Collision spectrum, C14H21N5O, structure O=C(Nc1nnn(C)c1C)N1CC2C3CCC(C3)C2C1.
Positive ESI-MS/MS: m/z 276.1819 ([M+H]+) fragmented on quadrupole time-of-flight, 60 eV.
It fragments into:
abundant (over 30%)	77.0388 [C6H5+] 79.0543 [C6H7+] 91.0546 [C7H7+] 93.0701 [C7H9+] 139.0619 [C5H7N4O+]
less abundant (5 to 30%)	82.0291 83.0606 [C4H7N2+] 107.0857 [C8H11+] 119.0862 [C9H11+] 121.1016 [C9H13+] 138.1283 [C9H16N+]
low abundance (up to 5%)	95.0858 [C7H11+] 105.0706 [C8H9+] 136.1129 [C9H14N+]
